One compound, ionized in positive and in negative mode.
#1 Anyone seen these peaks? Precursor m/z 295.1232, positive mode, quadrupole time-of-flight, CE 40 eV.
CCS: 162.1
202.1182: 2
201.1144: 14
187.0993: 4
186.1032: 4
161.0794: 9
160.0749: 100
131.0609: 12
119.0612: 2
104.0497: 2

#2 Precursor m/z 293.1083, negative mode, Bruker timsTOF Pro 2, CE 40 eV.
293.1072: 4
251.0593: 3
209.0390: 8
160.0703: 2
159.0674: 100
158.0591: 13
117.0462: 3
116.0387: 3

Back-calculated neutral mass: 294.1159 from 295.1232 as [M+H]+; 294.1156 from 293.1083 as [M-H]-.
Best-fit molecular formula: C13H18N4O2S
What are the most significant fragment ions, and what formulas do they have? from the [M-H]- precursor, 251.0593 C10H11N4O2S-; 159.0674 C8H7N4-
Give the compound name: N-{2-[4-(propan-2-yl)-4H-1,2,4-triazol-3-yl]phenyl}ethane-1-sulfonamide
Please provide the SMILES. CCS(=O)(=O)Nc1ccccc1-c1nncn1C(C)C
